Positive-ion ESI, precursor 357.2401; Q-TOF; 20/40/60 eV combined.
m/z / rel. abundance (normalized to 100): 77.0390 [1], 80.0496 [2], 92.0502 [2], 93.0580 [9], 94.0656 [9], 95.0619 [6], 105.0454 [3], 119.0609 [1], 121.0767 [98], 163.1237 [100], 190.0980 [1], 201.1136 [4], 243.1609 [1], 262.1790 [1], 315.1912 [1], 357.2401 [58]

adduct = [M+H]+
formula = C19H28N6O
smiles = CC(C)N(C)c1ccc(CNC2CCC(=O)NC2c2cnn(C)c2)cn1
